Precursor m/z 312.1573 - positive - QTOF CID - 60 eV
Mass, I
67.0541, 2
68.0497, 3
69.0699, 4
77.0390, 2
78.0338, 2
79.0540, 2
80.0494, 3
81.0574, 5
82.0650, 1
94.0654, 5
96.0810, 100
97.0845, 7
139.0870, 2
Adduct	[M+H]+
Formula	C15H17N7O
Groups	tertiary amine, pyridine, pyrrolidine
Smiles	c1ccc(-c2noc(CN3CCCC3Cn3cncn3)n2)nc1
Name	2-[5-({2-[(1H-1,2,4-triazol-1-yl)methyl]pyrrolidin-1-yl}methyl)-1,2,4-oxadiazol-3-yl]pyridine
